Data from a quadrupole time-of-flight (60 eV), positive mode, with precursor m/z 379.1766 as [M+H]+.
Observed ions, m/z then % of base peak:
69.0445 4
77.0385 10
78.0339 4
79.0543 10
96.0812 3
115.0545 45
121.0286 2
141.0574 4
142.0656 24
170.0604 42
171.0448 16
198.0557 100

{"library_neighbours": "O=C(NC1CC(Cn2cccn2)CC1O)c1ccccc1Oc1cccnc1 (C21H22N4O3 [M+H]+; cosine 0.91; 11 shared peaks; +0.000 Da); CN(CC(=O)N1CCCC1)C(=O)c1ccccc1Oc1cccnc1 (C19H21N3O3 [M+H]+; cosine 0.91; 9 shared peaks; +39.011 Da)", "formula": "C21H22N4O3", "diagnostic_ions": "77.0385 = phenyl", "smiles": "O=C(NC1CC(Cn2cccn2)CC1O)c1ccncc1Oc1ccccc1"}
